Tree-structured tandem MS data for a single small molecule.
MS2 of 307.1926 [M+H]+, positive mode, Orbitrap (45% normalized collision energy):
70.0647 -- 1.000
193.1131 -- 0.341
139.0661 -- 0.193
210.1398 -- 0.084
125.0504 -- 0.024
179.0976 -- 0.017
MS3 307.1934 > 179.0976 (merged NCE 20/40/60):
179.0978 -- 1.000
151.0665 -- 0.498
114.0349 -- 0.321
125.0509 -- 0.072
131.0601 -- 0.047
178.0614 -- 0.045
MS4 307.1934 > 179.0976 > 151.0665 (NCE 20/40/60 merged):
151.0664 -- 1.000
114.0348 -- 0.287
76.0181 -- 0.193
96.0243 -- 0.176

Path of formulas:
C16H24FN4O+ -(C6H12N2O)-> C10H12FN2+ -(C2H4)-> C8H8FN2+
{"formula": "C16H23FN4O", "smiles": "C(NC(=O)C1CCCN1)C1CCCN(c2ccc(F)cn2)C1"}
